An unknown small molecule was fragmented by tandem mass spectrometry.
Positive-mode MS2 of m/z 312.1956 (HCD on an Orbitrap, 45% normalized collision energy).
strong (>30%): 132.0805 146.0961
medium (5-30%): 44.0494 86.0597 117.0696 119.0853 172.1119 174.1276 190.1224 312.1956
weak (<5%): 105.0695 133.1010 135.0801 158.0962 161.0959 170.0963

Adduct [M+H]+ -> M = 312.1956 - 1.0073 = 311.1883 Da
Exam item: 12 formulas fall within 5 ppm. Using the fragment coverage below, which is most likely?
C20H25NO2 -0.7 ppm, 100%
C15H26ClN5 +2.1 ppm, 86%
C13H25N7S -2.9 ppm, 85%
C13H22FN7O +4.3 ppm, 99%
C17H26FNO3 -4.3 ppm, 91%
We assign C20H25NO2, which fits the MS/MS peaks best (-0.7 ppm; RDBE = 9).
Here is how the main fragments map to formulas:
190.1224 C12H16NO+, loss of C8H10O
172.1119 C12H14N+, loss of C8H12O2
146.0961 C10H12N+, loss of C10H14O2
132.0805 C9H10N+, loss of C11H16O2
44.0494 C2H6N+, loss of C18H20O2
Fragment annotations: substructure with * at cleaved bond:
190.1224 *CC(O)CN1CCc2ccccc2C1
172.1119 *CC(*)CN1CCc2ccccc2C1
146.0961 *CN1CCc2ccccc2C1
132.0805 *N1CCc2ccccc2C1
Our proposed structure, C(O)(COc1c(C)cccc1C)CN1CCc2ccccc2C1, matches the formula C20H25NO2.
